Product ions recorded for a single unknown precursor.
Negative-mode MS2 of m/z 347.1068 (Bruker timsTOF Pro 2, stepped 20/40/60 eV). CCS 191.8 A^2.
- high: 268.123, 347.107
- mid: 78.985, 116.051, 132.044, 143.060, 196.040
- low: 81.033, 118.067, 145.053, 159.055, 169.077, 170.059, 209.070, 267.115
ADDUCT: [M-H]-
NEUTRAL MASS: 348.1144
PRECURSOR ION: C17H19N2O4S-
FRAGMENTS: 268.123 C16H16N2O2-, 143.060 C9H7N2-, 132.044 C8H6NO-, 116.051 C8H6N-, 78.985 CH3O2S-
FORMULA: C17H20N2O4S
RDBE: 9
GROUPS: amide, aniline nitrogen, sulfonamide, benzene ring, furan
SMILES: c1cc(C(C)NC(=O)c2ccc3c(c2)CCN3S(C)(=O)=O)oc1C
